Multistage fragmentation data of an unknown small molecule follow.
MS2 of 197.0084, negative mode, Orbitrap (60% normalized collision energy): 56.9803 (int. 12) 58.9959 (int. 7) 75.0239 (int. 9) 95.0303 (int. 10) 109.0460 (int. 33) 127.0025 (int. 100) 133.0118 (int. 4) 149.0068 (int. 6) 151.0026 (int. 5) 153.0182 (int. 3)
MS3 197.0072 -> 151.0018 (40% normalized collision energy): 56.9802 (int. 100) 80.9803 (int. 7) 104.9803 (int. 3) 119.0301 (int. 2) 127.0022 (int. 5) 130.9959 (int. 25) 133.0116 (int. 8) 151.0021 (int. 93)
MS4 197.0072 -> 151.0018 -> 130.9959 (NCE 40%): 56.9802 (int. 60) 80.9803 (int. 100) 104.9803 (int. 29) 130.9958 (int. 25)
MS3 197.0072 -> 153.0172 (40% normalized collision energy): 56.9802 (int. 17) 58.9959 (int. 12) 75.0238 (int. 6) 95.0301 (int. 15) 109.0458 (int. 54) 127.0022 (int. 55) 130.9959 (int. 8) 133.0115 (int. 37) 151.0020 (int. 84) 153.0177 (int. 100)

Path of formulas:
C9H6FO2S- -(CH2O2)-> C8H4FS- -(FH)-> C8H3S-
C9H6FO2S- -(CO2)-> C8H6FS-
{"adduct": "[M-H]-", "formula": "C9H7FO2S", "smiles": "O=C(O)C1Cc2c(F)cccc2S1"}
